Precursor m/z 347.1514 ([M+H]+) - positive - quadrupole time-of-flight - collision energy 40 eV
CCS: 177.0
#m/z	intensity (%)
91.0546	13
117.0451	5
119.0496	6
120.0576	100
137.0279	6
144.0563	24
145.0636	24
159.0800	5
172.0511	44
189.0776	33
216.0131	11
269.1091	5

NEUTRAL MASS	346.1430
FORMULA	C20H18N4O2
FRAGMENTS	189.0776 C9H9N4O+; 172.0511 C9H6N3O+; 144.0563 C8H6N3+
SMILES	C#CCOc1ccc(CCNC(=O)c2cccc(-n3cncn3)c2)cc1
